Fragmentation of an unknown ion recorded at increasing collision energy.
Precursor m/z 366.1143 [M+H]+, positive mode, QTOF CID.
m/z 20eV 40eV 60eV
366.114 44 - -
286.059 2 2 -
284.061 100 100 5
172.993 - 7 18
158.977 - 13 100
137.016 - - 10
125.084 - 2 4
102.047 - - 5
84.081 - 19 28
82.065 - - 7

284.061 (C14H16Cl2NO+) dominates at low energy and 158.977 (C7H5Cl2+) at high energy.
{"formula": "C18H21Cl2N3O", "smiles": "Cc1nccn1CC1CCCN1C(=O)CCc1ccc(Cl)cc1Cl"}
